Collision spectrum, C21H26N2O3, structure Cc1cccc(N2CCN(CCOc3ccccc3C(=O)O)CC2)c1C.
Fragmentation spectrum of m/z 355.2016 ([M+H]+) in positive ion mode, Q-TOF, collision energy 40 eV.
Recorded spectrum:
over 30% at m/z 188.1316 [C12H16N2+]; 160.1127 [C11H14N+]; 84.0820 [C5H10N+]; 132.0816 [C9H10N+]; 145.0893 [C10H11N+].
5 to 30% at m/z 202.1470 [C13H18N2+]; 148.1128 [C10H14N+]; 187.1240 [C12H15N2+]; 217.1704 [C14H21N2+]; 144.0819 [C10H10N+]; 190.0869 [C11H12NO2+]; 173.1089 [C11H13N2+]; 146.0966 [C10H12N+]; 355.2034 [C21H27N2O3+]; 117.0583 [C8H7N+]; 131.0735 [C9H9N+].
Collision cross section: 189.4
